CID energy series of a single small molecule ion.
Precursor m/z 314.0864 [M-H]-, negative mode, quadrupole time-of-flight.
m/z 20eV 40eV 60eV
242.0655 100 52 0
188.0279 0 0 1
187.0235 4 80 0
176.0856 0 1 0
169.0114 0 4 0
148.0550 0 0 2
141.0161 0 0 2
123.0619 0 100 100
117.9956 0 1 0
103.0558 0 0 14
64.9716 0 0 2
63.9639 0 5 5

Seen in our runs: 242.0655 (C11H13FNO2S-) tops the low-energy scan, 123.0619 (C8H8F-) tops the high-energy scan.
FRAGMENTS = 242.0655 C11H13FNO2S-, 187.0235 C8H8FO2S-, 123.0619 C8H8F-, 103.0558 C8H7-
FORMULA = C14H18FNO4S
SMILES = Cc1cc(F)cc(C)c1S(=O)(=O)N(CCC(=O)O)C1CC1
